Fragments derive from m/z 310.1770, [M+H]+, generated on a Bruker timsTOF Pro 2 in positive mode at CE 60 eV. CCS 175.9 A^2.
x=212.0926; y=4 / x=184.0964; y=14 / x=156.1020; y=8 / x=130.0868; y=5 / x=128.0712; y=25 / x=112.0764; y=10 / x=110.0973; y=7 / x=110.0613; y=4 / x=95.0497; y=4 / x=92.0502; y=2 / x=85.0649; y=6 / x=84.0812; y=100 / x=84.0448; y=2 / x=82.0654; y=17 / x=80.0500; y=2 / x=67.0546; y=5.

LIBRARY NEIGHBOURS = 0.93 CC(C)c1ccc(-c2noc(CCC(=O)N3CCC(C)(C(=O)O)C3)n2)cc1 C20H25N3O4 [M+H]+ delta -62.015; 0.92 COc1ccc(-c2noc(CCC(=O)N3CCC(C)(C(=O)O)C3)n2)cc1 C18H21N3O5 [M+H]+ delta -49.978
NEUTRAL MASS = 309.1689
CANDIDATE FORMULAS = C12H24FN3O5 (-0.9 ppm), C15H23N3O4 (+2.8 ppm), C14H26F2NO2P (+9.1 ppm); 20 CHNOPSFCl formulas within 10 ppm
FORMULA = C15H23N3O4
SMILES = CC1(C(=O)O)CCN(C(=O)CCc2nc(C(C)(C)C)no2)C1
